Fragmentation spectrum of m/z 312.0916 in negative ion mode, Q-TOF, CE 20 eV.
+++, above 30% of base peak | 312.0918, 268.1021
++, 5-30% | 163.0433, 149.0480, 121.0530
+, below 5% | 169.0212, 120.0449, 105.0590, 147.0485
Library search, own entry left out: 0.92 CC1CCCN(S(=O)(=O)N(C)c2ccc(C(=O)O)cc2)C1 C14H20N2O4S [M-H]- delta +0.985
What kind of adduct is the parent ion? [M-H]-
Monoisotopic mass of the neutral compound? 313.0984
Possible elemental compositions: C14H19NO5S (+1.5 ppm), C12H21F2NO2S2 (+2.2 ppm), C13H22Cl2FNO2 (-7.3 ppm), C18H11N5O (+8.0 ppm); 45 CHNOPSFCl formulas within 10 ppm
What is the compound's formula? C14H19NO5S
Identify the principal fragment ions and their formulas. 268.1021 C13H18NO3S-; 169.0212 C7H7NO2S-; 163.0433 C6H11O3S-; 149.0480 C8H7NO2-; 121.0530 C7H7NO-; 120.0449 C7H6NO-
What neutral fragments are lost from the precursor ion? CO2 (carbon dioxide) to 268.1021
Structure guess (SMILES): CN(c1ccc(C(=O)O)cc1)S(=O)(=O)CC1CCCCO1
